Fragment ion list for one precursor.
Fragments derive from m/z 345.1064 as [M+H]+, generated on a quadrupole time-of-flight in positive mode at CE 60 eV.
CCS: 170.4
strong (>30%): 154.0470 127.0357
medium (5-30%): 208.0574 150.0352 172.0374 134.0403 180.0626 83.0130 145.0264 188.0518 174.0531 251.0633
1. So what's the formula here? C15H15F3N2O4
2. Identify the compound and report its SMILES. CC(C(=O)O)C(=O)NC1CCN(c2ccccc2C(F)(F)F)C1=O
3. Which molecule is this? 2-methyl-2-({2-oxo-1-[2-(trifluoromethyl)phenyl]pyrrolidin-3-yl}carbamoyl)acetic acid
